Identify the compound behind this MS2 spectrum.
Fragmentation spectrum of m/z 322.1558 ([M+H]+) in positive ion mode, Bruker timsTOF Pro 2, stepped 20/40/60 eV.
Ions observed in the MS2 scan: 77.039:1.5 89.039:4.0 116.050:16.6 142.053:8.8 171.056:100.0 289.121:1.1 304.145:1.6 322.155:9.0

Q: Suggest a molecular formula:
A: C19H19N3O2
Q: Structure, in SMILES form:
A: COc1cc(C)c(NC(=O)c2ccn(-c3ccccc3)n2)cc1C
